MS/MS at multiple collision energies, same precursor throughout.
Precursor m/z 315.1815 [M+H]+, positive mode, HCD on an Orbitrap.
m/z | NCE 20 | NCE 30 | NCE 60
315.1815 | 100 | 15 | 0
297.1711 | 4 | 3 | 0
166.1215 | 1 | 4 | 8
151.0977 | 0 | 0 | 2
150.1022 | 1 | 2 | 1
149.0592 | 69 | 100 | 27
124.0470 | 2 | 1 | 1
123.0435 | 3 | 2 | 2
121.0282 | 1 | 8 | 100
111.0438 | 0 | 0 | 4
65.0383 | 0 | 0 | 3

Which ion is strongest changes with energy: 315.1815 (C17H23N4O2+) at the low end, 121.0282 (C7H5O2+) at the high end.
Which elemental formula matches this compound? C17H22N4O2. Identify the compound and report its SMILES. CCOc1ccc(C(=O)NCc2cc(C)nc(N(C)C)n2)cc1.
